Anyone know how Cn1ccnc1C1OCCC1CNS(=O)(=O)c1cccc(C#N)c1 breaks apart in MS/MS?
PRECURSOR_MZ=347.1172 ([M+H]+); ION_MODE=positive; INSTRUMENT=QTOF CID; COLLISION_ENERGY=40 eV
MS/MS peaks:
medium (5–30 %):
165.996 [C7H4NO2S+]; 165.103 [C9H13N2O+]; 133.076 [C8H9N2+]; 122.084 [C7H10N2+]; 102.034 [C7H4N+]
strong (> 30 %):
153.103 [C8H13N2O+]; 135.092 [C8H11N2+]; 123.092 [C7H11N2+]
CCS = 180.7
